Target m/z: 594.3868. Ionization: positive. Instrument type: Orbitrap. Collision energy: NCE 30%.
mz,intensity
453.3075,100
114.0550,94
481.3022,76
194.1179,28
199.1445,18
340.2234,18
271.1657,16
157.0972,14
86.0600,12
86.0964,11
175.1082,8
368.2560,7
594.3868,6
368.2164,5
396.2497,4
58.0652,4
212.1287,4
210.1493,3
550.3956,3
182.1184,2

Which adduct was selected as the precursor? [M+H]+
How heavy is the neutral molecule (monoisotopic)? 593.3788
Q: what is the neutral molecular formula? C30H51N5O7
Interpreted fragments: 86.0964 C5H12N+
Which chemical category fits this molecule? Depsipeptides
Which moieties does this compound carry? lactone, lactam, pyrrolidine
What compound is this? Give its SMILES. CCC(C)C1NC(=O)C2CCCN2C(=O)C(CC(C)C)OC(=O)CCNC(=O)C(C)N(C)C(=O)C(C(C)C)N(C)C1=O
Structure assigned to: Destruxin B
Which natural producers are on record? Metarhizium anisopliae, Alternaria brassicae
